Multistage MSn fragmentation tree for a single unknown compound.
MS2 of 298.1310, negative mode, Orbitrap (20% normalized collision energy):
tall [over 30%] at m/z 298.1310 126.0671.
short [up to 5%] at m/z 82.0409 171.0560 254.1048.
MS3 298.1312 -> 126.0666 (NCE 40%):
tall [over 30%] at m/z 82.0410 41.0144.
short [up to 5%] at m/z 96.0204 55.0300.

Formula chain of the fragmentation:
C15H16N5O2- -(C10H8N2O)-> C5H8N3O-
How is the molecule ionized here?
[M-H]-
Deduce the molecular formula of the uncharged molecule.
C15H17N5O2
Structure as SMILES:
c1(=O)[nH]c(CCn2cc(CC(C)O)nn2)nc2ccccc12
